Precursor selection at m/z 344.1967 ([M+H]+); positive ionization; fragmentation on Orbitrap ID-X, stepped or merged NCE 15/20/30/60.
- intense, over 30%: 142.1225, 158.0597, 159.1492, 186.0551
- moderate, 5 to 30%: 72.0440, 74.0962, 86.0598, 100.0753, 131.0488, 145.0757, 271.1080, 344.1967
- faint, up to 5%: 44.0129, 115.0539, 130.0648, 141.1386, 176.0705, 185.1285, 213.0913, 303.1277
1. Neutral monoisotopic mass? 343.1896
2. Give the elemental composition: C19H25N3O3
3. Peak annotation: 186.0551 C11H8NO2+, 158.0597 C10H8NO+, 142.1225 C8H16NO+
4. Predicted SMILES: CCN(CC)C(=O)CCCNC(=O)Cc1cc2ccccc2c(=O)[nH]1
5. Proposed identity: N,N-diethyl-4-[2-(1-oxo-1,2-dihydroisoquinolin-3-yl)acetamido]butanamide
